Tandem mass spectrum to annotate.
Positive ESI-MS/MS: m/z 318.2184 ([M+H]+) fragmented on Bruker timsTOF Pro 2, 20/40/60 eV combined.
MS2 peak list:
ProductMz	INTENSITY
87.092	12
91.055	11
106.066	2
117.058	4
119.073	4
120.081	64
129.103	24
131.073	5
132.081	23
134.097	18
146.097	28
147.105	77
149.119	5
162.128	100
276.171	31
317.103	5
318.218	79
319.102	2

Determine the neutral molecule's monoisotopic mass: 317.2103. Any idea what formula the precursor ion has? C18H28N3O2+. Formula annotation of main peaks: 276.171 C15H22N3O2+; 162.128 C11H16N+; 147.105 C10H13N+; 146.097 C10H12N+; 120.081 C8H10N+. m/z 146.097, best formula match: C10H12N+. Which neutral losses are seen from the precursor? C3H6 (propene) to 276.171. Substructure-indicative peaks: 91.055 = benzyl/tropylium. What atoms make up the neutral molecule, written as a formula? C18H27N3O2. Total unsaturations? 7. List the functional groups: amide; aniline nitrogen; benzene ring; piperazine. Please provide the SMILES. Cc1cccc(C(C)C)c1NCC(=O)N1CCN(C(C)=O)CC1.
